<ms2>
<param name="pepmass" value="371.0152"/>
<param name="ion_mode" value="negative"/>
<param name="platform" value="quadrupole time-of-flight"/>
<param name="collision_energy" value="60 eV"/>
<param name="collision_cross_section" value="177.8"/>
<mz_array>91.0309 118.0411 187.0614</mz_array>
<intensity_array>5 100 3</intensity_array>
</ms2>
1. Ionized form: [M-H]-
2. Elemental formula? C16H13BrN4O2
3. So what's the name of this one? 7-bromo-4-{3H-imidazo[4,5-b]pyridine-5-carbonyl}-2,3,4,5-tetrahydro-1,4-benzoxazepine
4. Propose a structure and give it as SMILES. O=C(c1ccc2nc[nH]c2n1)N1CCOc2ccc(Br)cc2C1
